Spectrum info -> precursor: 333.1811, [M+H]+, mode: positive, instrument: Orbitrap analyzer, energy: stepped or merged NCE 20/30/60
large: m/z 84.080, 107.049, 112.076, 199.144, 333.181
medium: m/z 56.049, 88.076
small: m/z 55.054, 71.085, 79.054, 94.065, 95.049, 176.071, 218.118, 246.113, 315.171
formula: C18H24N2O4
smiles: C(=O)(C1CCN(C(=O)Cc2cccc(O)c2)CC1)N1CCOCC1
